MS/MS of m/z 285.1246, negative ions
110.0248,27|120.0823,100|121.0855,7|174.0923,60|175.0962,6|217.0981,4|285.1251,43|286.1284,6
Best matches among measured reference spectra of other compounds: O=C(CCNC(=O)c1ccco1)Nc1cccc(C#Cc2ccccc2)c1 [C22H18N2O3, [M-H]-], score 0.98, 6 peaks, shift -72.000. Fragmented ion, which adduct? [M-H]-. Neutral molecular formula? C16H18N2O3. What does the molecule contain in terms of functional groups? amide; benzene ring; furan. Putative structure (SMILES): Cc1cc(C)cc(NC(=O)CCNC(=O)c2ccco2)c1. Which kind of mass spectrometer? Bruker timsTOF Pro 2. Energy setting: 20/40/60 eV combined. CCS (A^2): 172.8.
